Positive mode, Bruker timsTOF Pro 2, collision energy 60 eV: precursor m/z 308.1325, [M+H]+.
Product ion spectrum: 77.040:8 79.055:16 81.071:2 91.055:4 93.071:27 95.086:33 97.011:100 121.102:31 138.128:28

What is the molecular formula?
C16H21NO3S
Detected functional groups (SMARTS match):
carboxylic acid, amide, piperidine, thiophene
Give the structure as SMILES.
O=C(O)C1CCC2CCCCC2N1C(=O)Cc1ccsc1
